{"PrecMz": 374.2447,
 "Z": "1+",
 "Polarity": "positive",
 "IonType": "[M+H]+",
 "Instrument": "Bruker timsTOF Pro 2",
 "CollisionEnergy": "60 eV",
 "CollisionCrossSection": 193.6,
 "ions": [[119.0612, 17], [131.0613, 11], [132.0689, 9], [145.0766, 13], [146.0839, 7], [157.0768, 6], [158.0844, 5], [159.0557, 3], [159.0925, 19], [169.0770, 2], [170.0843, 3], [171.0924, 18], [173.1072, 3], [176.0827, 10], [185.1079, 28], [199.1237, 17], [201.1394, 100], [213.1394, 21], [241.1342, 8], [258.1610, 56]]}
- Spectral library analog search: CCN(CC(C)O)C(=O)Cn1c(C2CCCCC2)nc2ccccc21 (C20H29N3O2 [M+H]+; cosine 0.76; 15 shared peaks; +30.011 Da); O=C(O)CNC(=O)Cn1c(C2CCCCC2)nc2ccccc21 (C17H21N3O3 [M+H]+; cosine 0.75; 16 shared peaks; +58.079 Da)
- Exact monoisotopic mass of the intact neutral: 373.2365
- MolecularFormula: C21H31N3O3
- Precursor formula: C21H32N3O3+
- Annotate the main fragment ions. 258.1610 C15H20N3O+; 201.1394 C13H17N2+; 185.1079 C12H13N2+
- Annotation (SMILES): COCC(C)(CCO)NC(=O)Cn1c(C2CCCCC2)nc2ccccc21
